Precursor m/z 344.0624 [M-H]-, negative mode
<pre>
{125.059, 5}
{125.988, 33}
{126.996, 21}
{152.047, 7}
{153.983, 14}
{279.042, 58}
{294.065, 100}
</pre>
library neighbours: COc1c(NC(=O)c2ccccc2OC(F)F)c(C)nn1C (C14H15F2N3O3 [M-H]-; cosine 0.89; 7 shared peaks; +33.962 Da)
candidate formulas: C14H14ClF2N3O3 (+1.5 ppm), C11H15ClF3N3O4 (-1.9 ppm), C17H13ClFN3O2 (+4.8 ppm), C12H14Cl2FN7 (+7.2 ppm); 92 CHNOPSFCl formulas within 10 ppm
formula: C14H14ClF2N3O3
rdbe: 8
smiles: COc1c(NC(=O)c2cc(Cl)ccc2OC(F)F)c(C)nn1C
instrument: Bruker timsTOF Pro 2
collision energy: stepped 20/40/60 eV
ccs: 174.5
